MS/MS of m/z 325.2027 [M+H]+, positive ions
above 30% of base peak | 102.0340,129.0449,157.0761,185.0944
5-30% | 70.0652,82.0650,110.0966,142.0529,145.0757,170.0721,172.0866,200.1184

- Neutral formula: C19H24N4O
- Peak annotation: 157.0761 C10H9N2+; 145.0757 C9H9N2+; 129.0449 C8H5N2+; 102.0340 C7H4N+; 70.0652 C4H8N+
- Diagnostic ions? 70.0652 = pyrrolinium (proline/pyrrolidine immonium)
- Rings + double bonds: 10
- Connectivity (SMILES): N#Cc1ccc(N2CCN(C(=O)C34CCCN(CC3)C4)CC2)cc1
- Common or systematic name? 4-(4-{1-azabicyclo[3.2.1]octane-5-carbonyl}piperazin-1-yl)benzonitrile
- Instrument: Bruker timsTOF Pro 2
- Energy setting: 60 eV
- CCS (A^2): 190.3
